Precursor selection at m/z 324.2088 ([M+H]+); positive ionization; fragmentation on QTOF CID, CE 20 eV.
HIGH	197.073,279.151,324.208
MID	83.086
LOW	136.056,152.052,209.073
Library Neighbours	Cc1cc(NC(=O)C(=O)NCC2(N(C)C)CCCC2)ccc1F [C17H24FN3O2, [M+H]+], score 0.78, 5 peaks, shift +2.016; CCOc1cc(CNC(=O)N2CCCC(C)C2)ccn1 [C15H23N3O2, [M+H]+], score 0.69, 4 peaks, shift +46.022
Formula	C17H26FN3O2
Smiles	CCC(CC)(CNC(=O)C(=O)Nc1ccc(F)c(C)c1)N(C)C
